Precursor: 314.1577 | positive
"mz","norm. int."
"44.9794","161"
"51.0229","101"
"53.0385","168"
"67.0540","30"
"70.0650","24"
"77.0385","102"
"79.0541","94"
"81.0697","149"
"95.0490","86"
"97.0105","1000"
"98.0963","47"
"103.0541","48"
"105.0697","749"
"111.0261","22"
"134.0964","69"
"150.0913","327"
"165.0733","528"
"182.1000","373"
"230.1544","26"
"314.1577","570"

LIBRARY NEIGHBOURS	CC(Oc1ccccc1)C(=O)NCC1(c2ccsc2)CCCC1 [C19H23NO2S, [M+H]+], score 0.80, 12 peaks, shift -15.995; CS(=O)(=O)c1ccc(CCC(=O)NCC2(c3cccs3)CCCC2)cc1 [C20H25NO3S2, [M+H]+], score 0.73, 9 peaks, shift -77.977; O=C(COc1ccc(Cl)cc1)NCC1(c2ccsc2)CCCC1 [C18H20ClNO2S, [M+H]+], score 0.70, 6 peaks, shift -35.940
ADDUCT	[M+H]+
NEUTRAL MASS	313.1500
FORMULA	C19H23NOS
FRAGMENTS	182.1000 C10H16NS+, 165.0733 C10H13S+, 150.0913 C9H12NO+, 105.0697 C8H9+, 97.0105 C5H5S+, 81.0697 C6H9+, 77.0385 C6H5+, 53.0385 C4H5+
DIAGNOSTIC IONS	77.0385 = phenyl
GROUPS	amide, benzene ring, thiophene
SMILES	Cc1cccc(CC(=O)NCC2(c3ccsc3)CCCC2)c1
INSTRUMENT	Orbitrap ID-X, MSn scans merged into one pseudo-MS2
COLLISION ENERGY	stepped or merged NCE 20/30/40/60
